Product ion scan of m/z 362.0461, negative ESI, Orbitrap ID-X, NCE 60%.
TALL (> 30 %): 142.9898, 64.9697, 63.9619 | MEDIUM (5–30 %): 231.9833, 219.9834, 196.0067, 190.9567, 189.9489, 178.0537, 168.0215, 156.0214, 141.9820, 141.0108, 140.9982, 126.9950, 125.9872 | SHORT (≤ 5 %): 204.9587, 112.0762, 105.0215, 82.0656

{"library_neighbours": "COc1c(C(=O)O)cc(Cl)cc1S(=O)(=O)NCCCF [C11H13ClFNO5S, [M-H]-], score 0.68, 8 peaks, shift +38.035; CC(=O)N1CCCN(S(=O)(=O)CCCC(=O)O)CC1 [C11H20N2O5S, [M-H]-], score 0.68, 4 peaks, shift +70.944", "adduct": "[M-H]-", "neutral_mass": "363.0543", "formula": "C14H18ClNO6S", "smiles": "COc1cc(S(=O)(=O)NC(C)C2CCOC2)c(Cl)cc1C(=O)O"}
